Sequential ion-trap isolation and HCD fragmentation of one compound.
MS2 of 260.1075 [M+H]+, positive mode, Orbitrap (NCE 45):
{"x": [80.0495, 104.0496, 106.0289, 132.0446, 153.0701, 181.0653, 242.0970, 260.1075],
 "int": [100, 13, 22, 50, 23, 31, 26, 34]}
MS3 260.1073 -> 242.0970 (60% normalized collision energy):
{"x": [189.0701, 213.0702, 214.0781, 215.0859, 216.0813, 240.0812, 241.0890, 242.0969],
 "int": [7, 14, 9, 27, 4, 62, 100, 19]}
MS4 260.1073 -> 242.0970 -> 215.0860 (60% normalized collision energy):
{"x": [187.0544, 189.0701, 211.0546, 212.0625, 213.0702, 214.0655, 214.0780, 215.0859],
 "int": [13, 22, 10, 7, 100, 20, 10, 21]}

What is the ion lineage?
C18H14NO+ -(H2O)-> C18H12N+ -(CHN)-> C17H11+
FORMULA	C18H13NO
SMILES	O=C(C=Cc1ccc2ccccc2c1)c1cccnc1
